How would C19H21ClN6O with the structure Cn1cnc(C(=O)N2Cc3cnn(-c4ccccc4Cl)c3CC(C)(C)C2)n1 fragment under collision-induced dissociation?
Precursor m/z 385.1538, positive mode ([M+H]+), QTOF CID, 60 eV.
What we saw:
170.0848 : 938, 169.0770 : 347, 164.0268 : 26, 155.0616 : 256, 152.0266 : 29
143.0738 : 999, 142.0667 : 87, 129.0581 : 106, 128.0494 : 29, 117.0583 : 91
115.0548 : 53, 110.0356 : 324
CCS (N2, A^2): 188.8
